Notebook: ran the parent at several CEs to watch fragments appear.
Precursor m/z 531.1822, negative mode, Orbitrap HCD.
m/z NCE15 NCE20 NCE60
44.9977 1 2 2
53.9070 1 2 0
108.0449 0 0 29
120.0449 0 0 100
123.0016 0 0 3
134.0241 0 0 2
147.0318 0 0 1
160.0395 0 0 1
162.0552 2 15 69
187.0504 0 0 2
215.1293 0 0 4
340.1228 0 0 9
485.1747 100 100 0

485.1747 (C26H25N6O2S-) rules the low-energy spectrum, and 120.0449 (C7H6NO-) rules the high-energy one.
adduct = [M+HCOO]-
formula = C26H26N6O2S
name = Olmutinib
smiles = c1cc(Nc2nc(Oc3cccc(NC(=O)C=C)c3)c3sccc3n2)ccc1N1CCN(C)CC1
